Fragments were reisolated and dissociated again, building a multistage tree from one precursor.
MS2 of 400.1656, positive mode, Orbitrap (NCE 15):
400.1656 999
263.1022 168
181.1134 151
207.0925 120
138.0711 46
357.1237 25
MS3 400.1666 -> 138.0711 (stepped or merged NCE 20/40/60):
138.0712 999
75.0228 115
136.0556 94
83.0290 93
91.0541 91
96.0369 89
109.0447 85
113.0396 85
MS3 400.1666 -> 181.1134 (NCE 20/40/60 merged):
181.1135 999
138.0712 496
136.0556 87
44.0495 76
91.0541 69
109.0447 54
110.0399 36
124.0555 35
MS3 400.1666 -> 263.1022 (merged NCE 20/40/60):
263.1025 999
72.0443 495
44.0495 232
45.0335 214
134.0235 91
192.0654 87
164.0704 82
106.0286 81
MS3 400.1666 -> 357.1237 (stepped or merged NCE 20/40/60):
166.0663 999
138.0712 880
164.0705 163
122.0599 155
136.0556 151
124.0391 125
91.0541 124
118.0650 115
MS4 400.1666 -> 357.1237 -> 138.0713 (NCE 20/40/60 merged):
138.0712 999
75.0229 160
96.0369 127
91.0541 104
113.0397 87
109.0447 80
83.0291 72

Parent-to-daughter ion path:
C21H23FN3O4+ -(C13H14N2O4)-> C8H9FN+
C21H23FN3O4+ -(C11H9NO4)-> C10H14FN2+
C21H23FN3O4+ -(C8H8FN)-> C13H15N2O4+
C21H23FN3O4+ -(C2H5N)-> C19H18FN2O4+ -(C11H9NO4)-> C8H9FN+
1. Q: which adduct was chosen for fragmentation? [M+H]+
2. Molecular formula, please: C21H22FN3O4
3. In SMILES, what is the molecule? CC1(C)Oc2ccc(NC(=O)C(=O)N3CCN(c4ccc(F)cc4)CC3)cc2O1
